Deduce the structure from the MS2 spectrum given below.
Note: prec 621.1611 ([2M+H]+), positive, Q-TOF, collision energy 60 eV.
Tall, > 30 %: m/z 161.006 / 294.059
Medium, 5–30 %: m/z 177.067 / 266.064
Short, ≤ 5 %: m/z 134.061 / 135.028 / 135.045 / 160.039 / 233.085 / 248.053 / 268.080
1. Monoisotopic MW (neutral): 310.0776
2. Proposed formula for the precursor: C34H29N4O4S2+
3. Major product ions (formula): 294.059 C17H12NO2S+, 266.064 C16H12NOS+, 161.006 C9H5OS+
4. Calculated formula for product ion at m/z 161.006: C9H5OS+
5. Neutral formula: C17H14N2O2S
6. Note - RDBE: 12
7. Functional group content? amide; benzene ring; thiophene
8. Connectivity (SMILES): Cc1ccc(C(N)=O)cc1NC(=O)c1csc2ccccc12
9. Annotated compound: N-(5-carbamoyl-2-methylphenyl)-1-benzothiophene-3-carboxamide
